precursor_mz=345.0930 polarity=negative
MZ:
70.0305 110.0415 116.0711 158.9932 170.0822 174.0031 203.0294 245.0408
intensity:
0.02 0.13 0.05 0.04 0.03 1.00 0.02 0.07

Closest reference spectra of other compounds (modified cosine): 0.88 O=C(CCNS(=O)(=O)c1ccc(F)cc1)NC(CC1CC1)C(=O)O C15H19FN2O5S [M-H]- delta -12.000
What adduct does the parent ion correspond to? [M-H]-
What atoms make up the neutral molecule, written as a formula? C14H19FN2O5S
Major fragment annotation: 245.0408 C9H10FN2O3S-; 174.0031 C6H5FNO2S-; 116.0711 C5H10NO2-
Structure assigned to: 3-[3-(4-fluorobenzenesulfonamido)propanamido]-2-methylbutanoic acid
Molecular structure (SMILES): CC(NC(=O)CCNS(=O)(=O)c1ccc(F)cc1)C(C)C(=O)O
Instrument: Bruker timsTOF Pro 2
CE: 40 eV
Collision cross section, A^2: 171.9
